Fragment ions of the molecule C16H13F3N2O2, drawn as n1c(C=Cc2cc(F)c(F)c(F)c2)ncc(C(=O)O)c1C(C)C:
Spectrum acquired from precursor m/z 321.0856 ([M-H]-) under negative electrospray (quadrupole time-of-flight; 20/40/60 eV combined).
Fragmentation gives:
**big peaks, over 30%** 249.0646, 277.0965
**mid-size peaks, 5 to 30%** 111.0054, 131.0118, 157.0272, 235.0490
**small peaks, up to 5%** 182.0214, 262.0721
